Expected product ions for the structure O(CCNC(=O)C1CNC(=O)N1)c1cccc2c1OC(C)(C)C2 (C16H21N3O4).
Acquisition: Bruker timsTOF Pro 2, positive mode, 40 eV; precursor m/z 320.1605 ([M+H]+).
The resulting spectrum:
Peak	m/z (Th)	int	annotation
1	72.0449	50	C3H6NO+
2	85.0398	61	C3H5N2O+
3	99.0558	82	C4H7N2O+
4	127.0505	999	C5H7N2O2+
5	156.0774	46	C6H10N3O2+
CCS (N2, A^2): 172.0
